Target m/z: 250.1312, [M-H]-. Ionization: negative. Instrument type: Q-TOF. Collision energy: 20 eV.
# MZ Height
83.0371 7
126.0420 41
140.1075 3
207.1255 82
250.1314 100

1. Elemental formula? C11H17N5O2
2. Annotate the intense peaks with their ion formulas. 207.1255 C10H15N4O-; 126.0420 C3H4N5O-; 83.0371 C2H3N4-
3. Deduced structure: NC(=O)c1n[nH]nc1NC(=O)CCC1CCCC1
